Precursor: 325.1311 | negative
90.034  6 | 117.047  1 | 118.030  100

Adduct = [M-H]-
Neutral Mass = 326.1379
Candidate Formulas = C10H24ClN6O2P (-1.0 ppm), C17H18N4O3 (+1.5 ppm), C15H20F2N4S (+2.2 ppm), C9H22N6O5S (+3.5 ppm), C16H22O7 (+5.6 ppm); 46 CHNOPSFCl formulas within 10 ppm
Formula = C17H18N4O3
Fragments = 118.030 C7H4NO-, 90.034 C6H4N-
Name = 4-{2-[(2S,4R)-2-(1H-imidazol-2-yl)-4-methoxypyrrolidin-1-yl]-2-oxoethoxy}benzonitrile
Smiles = COC1CC(c2ncc[nH]2)N(C(=O)COc2ccc(C#N)cc2)C1
Instrument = Bruker timsTOF Pro 2
Collision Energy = 60 eV
Ccs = 177.1
